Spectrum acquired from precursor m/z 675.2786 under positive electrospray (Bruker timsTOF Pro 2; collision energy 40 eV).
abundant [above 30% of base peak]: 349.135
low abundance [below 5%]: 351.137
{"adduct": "[2M+Na]+", "formula": "C16H20F2N2O3"}
